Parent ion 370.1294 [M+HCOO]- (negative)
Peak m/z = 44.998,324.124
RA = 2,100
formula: C19H19NO4
fragments: 324.124 C19H18NO4-
smiles: COc1ccc(CCNc2cc(=O)oc3ccccc23)cc1OC
instrument: Orbitrap ID-X
collision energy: NCE 15%
